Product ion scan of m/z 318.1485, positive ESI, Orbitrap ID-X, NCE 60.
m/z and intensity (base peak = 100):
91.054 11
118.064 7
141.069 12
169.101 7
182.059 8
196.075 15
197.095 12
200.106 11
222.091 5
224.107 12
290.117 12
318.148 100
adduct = [M+H]+
formula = C21H19NO2
smiles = O=c1c(-c2ccccc2)c(O)c2c(n1-c1ccccc1)CCCC2
